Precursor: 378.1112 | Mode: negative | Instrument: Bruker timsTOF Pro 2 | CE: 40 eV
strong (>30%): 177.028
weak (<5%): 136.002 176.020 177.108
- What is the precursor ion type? [M-H]-
- Formula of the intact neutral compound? C15H20F3N3O3S
- MS2 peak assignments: 177.028 C6H4F3N2O-
- Which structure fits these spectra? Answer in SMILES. CN(C(=O)CS(=O)Cc1nc(O)cc(C(F)(F)F)n1)C1CCCCC1
